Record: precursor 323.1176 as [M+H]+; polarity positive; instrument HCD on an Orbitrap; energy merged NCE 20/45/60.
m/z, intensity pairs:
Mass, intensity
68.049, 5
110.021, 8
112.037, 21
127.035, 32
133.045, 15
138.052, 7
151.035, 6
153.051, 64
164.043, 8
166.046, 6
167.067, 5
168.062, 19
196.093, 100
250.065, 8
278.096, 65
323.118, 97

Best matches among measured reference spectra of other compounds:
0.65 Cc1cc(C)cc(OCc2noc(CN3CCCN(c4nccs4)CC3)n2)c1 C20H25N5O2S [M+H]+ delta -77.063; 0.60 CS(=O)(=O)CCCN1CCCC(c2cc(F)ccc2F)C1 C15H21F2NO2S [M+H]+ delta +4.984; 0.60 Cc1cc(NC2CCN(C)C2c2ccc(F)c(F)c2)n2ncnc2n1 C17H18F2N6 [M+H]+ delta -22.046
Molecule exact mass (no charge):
322.1105
Formulas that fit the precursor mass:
C14H15F5N2O (-0.4 ppm), C10H21ClF2N2O5 (-1.2 ppm), C9H21F3N4OS2 (-1.8 ppm), C13H20ClFN2O4 (+2.4 ppm), C10H17F2N6O2P (-4.8 ppm); 28 CHNOPSFCl formulas within 5 ppm
Neutral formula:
C14H15F5N2O
Which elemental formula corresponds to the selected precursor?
C14H16F5N2O+
What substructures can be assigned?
lactam; primary amine; benzene ring; trifluoromethyl; aryl fluoride
Translate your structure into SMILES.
O=C1C(N)CCC(c2cccc(F)c2F)CN1CC(F)(F)F
